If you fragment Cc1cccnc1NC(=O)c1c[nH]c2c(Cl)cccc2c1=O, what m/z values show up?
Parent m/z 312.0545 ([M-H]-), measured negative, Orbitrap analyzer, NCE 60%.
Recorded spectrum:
107.0607 26
142.0289 8
178.0055 100
